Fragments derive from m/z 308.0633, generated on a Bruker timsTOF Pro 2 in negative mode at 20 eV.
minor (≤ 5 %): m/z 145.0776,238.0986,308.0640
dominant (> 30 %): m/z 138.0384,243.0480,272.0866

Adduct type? [M-H]-
Formula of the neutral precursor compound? C14H16ClN3OS
Suggested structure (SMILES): CCN(Cc1ccc(Cl)s1)C(=O)c1cc(C2CC2)[nH]n1
